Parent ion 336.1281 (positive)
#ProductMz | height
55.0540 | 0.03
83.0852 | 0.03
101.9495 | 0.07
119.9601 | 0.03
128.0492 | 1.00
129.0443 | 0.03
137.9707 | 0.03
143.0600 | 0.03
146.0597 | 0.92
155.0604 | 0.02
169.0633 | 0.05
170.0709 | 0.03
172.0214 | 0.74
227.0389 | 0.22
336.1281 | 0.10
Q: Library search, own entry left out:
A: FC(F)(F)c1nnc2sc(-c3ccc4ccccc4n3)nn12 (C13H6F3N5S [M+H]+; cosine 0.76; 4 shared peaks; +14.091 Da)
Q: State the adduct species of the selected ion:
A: [M+H]+
Q: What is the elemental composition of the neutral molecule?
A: C18H17N5S
Q: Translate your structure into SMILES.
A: c1ccc2nc(-c3nn4c(C5CCCCC5)nnc4s3)ccc2c1
Q: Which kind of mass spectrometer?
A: Orbitrap ID-X
Q: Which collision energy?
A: NCE 60%
